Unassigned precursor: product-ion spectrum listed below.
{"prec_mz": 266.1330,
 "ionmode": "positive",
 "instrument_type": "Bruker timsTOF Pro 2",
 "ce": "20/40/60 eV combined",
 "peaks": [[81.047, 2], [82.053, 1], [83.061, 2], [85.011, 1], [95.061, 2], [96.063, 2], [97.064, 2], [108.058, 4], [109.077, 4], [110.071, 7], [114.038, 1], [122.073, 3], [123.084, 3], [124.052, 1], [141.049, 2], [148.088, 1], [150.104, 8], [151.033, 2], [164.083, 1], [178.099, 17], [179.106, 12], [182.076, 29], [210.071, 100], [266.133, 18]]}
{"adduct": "[M+H]+", "formula": "C13H19N3OS", "smiles": "C1(=O)C(SCC(=C)C)CCCN1c1cnn(C)c1", "name": "1-(1-methyl-1H-pyrazol-4-yl)-3-[(2-methylprop-2-en-1-yl)sulfanyl]piperidin-2-one"}
